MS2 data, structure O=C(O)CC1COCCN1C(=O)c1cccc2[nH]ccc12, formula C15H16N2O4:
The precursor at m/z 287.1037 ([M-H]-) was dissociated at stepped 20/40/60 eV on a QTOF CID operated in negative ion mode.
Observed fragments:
# major
185.0724 [C11H9N2O-], 243.1142 [C14H15N2O2-], 287.1049 [C15H15N2O4-]
# moderate
115.0425 [C8H5N-], 116.0504 [C8H6N-], 141.0456 [C9H5N2-], 155.0615 [C10H7N2-], 201.0675 [C11H9N2O2-], 203.0826 [C11H11N2O2-]
# minor
144.0666 [C6H10NO3-], 160.0402, 171.0556 [C10H7N2O-], 183.0566 [C11H7N2O-]
